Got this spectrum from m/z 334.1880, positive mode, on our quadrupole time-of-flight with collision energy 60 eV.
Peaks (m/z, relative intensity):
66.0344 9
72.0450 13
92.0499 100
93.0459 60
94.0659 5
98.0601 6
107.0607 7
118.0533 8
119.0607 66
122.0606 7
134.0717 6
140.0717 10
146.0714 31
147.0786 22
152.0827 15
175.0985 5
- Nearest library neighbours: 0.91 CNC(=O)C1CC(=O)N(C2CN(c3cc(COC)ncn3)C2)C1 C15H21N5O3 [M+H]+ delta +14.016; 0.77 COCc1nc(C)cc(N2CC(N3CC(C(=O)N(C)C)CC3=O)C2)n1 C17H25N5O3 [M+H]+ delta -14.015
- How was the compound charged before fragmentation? [M+H]+
- What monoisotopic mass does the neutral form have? 333.1801
- Suggest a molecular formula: C16H23N5O3
- SMILES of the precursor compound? COCc1cc(N2CC(N3CC(C(=O)N(C)C)CC3=O)C2)ncn1
- Name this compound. 1-{1-[6-(methoxymethyl)pyrimidin-4-yl]azetidin-3-yl}-N,N-dimethyl-5-oxopyrrolidine-3-carboxamide
